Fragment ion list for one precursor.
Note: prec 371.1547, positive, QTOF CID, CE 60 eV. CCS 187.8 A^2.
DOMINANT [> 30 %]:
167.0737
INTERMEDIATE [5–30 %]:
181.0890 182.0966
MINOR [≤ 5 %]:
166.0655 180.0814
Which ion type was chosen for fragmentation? [M+H]+
Mass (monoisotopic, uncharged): 370.1463
Can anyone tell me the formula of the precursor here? C19H23N4O2S+
MS2 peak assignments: 182.0966 C13H12N+, 181.0890 C13H11N+, 167.0737 C12H9N+
The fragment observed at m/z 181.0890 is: C13H11N+
What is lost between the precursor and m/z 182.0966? C6H11N3O2S
Neutral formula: C19H22N4O2S
Hydrogen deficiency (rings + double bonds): 11
What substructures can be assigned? sulfonamide, benzene ring, pyridine, pyrazole
Elucidated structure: Cc1ccc(C(NS(=O)(=O)c2c(C)nn(C)c2C)c2ccccn2)cc1
